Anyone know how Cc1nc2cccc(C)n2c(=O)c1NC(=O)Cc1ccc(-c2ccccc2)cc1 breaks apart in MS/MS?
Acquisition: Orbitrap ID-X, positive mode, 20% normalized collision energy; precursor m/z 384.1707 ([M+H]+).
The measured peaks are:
big peaks [> 30 %]	384.170 [C24H22N3O2+]	190.097 [C10H12N3O+]
mid-size peaks [5–30 %]	147.091 [C9H11N2+]	366.160 [C24H20N3O+]	340.181 [C23H22N3+]	230.092 [C12H12N3O2+]
small peaks [≤ 5 %]	167.086 [C13H11+]
